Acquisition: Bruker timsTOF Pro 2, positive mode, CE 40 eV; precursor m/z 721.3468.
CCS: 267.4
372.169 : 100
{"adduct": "[2M+Na]+", "formula": "C21H23N3O2", "fragments": "372.169 C21H23N3NaO2+", "rdbe": "12"}
